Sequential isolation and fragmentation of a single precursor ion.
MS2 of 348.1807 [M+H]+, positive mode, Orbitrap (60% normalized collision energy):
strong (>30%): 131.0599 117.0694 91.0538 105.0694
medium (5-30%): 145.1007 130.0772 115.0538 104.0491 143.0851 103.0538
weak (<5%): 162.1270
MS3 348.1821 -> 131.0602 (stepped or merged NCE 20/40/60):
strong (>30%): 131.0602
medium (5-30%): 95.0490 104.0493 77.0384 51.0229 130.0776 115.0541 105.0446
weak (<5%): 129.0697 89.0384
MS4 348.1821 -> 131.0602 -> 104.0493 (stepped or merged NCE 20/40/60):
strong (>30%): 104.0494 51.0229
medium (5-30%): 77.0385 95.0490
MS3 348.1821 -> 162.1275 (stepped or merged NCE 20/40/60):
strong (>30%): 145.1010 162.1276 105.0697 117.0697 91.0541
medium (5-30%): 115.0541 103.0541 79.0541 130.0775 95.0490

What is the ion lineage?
C20H22N5O+ -(C9H6N4O)-> C11H16N+
Question: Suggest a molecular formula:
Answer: C20H21N5O
Question: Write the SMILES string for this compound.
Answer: CCC1c2ccccc2CCN1C(=O)Cc1ccc(-n2cnnn2)cc1
